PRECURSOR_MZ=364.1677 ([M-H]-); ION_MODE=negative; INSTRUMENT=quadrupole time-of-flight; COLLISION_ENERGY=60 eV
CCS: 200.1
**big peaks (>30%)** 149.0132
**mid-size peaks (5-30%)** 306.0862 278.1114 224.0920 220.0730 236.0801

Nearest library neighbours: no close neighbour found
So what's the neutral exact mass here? 365.1739
Formula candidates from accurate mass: C18H30ClF2NS (-1.6 ppm), C21H23N3O3 (+2.8 ppm), C16H24ClN7O (+5.2 ppm); 53 CHNOPSFCl formulas within 10 ppm
Formula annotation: C21H23N3O3
Determine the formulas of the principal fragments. 306.0862 C17H12N3O3-
Structural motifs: amide; benzene ring; pyrazole
What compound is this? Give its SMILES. c1cc(OCC)c(NC(=O)c2ccc(Cn3cccn3)cc2)cc1OCC
Can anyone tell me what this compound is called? N-(2,5-diethoxyphenyl)-4-[(1H-pyrazol-1-yl)methyl]benzamide
